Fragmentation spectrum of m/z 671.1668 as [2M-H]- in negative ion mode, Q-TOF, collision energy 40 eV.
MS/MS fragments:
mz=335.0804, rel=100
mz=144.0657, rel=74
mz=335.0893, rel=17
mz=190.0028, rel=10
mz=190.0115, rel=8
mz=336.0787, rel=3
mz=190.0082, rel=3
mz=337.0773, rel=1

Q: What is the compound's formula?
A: C16H17ClN2O4
Q: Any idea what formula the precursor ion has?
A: C32H33Cl2N4O8-
Q: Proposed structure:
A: O=C(Cc1c[nH]c2ccc(Cl)cc12)NC1(C(=O)O)CCOCC1
